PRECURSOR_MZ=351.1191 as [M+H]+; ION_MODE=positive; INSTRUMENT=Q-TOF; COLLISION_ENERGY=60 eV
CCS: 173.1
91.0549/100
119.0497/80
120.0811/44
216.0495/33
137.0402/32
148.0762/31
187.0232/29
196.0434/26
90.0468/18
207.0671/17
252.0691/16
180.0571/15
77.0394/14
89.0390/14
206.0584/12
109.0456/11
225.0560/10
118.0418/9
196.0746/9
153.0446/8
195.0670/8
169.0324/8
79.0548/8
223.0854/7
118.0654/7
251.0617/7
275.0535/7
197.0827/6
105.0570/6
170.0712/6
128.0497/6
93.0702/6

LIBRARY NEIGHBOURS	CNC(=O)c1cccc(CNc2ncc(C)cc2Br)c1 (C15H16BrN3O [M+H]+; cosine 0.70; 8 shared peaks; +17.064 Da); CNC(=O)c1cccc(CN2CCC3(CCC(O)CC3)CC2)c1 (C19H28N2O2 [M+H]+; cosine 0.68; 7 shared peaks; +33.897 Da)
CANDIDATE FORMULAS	C15H13F3N6O (+4.4 ppm), C10H20F2N2O9 (-5.3 ppm), C11H24F2N2O4S2 (-7.8 ppm); 104 CHNOPSFCl formulas within 10 ppm
FORMULA	C15H13F3N6O
FRAGMENTS	216.0495 C7H5F3N5+, 120.0811 C8H10N+, 119.0497 C8H7O+
SMILES	n1c[nH]c2nc(C(F)(F)F)nc(NCc3cccc(C(=O)NC)c3)c12
